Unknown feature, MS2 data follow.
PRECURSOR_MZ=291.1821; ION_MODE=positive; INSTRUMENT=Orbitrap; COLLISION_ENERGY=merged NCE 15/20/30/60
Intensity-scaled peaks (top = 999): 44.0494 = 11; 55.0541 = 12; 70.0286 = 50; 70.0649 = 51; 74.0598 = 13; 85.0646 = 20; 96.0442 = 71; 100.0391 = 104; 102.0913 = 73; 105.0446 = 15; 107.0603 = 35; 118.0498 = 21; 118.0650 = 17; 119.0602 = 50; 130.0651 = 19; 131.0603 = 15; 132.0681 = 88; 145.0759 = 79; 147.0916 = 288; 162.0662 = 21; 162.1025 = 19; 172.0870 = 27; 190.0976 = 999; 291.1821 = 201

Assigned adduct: [M+H]+. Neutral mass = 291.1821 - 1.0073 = 290.1748 Da.
There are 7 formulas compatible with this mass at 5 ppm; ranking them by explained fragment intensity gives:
C15H22N4O2 +1.9 ppm, 99%
C10H23ClN8 +4.8 ppm, 52%
C12H23FN4O3 -2.1 ppm, 20%
C13H27N2O3P -3.8 ppm, 20%
m/z 100.0391 -> C4H6NO2+ (from C15H22N4O2); no match within C10H23ClN8.
Formula C15H22N4O2 matches the most product ion signal (+1.9 ppm, 7 rings plus double bonds).
Subformula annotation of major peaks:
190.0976 C10H12N3O+, loss of C5H11NO
147.0916 C9H11N2+, loss of C6H12N2O2
145.0759 C9H9N2+, loss of C6H14N2O2
132.0681 C8H8N2+, loss of C7H15N2O2
100.0391 C4H6NO2+, loss of C11H17N3
Which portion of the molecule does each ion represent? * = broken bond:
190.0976 *C(=O)NC1CCN(c2ccccn2)C1
147.0916 *C1CCN(c2ccccn2)C1
145.0759 *C1CCN(c2ccccn2)C1
132.0681 *CCN(C*)c1ccccn1
Pretty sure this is N1(C(=O)NC2CCN(c3ccccn3)C2)CCC(OC)C1 - formula checks out as C15H22N4O2.
